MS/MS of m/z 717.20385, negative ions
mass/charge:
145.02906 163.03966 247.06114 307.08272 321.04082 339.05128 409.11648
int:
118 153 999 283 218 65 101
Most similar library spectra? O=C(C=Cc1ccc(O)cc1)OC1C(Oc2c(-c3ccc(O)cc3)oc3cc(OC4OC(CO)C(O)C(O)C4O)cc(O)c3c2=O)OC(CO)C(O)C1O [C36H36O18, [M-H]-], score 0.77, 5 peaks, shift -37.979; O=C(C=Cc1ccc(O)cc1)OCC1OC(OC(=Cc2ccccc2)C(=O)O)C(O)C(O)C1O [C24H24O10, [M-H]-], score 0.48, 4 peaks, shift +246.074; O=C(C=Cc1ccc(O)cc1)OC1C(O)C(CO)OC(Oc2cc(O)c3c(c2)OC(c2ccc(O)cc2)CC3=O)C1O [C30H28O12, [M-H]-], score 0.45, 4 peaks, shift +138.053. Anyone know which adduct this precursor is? [M-H]-. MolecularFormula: C34H38O17. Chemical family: Organic oxygen compounds > Organooxygen compounds. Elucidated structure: COc1cc(-c2c(C)cc(OC3OC(CO)C(O)C(O)C3O)cc2OC2OC(CO)C(O)C(O)C2OC(=O)C=Cc2ccc(O)cc2)oc(=O)c1. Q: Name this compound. Aloenin B. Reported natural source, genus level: Aloe. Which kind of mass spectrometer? Orbitrap ID-X. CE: 30% (normalized).
